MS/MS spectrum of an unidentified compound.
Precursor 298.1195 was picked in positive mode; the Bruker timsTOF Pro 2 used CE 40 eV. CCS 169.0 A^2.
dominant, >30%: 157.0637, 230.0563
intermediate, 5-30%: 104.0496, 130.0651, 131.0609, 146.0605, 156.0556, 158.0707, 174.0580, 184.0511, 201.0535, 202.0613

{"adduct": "[M+H]+", "formula": "C16H15N3O3", "groups": "carboxylic acid, pyridine, furan, pyrazole", "smiles": "c1(C(=O)O)cc(-c2ccco2)nc2c1cnn2C1CCCC1", "name": "1-cyclopentyl-6-(furan-2-yl)-1H-pyrazolo[3,4-b]pyridine-4-carboxylic acid"}
